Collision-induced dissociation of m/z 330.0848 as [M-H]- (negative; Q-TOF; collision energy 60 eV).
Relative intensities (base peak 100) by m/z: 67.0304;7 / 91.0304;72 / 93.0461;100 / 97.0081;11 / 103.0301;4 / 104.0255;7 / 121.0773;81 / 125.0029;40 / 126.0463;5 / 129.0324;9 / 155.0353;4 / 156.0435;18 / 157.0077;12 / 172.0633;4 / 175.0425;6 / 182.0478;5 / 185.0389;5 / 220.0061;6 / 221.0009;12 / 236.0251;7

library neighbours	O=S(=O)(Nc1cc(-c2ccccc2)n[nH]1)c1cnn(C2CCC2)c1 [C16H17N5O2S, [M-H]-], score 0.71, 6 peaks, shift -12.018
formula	C12H15F2N5O2S
fragments	121.0773 C7H9N2-, 93.0461 C5H5N2-, 91.0304 C5H3N2-
rdbe	7
smiles	Cn1cc(NS(=O)(=O)c2cnn(C3CCC3)c2)c(C(F)F)n1
